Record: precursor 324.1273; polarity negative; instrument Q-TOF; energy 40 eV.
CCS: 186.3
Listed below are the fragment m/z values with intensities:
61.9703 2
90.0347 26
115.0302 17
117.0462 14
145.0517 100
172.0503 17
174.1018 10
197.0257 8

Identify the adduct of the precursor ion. [M-H]-
Formula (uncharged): C17H16FN5O
Predicted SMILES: CC(CNC(=O)c1cncc(-n2ccnn2)c1)c1ccc(F)cc1
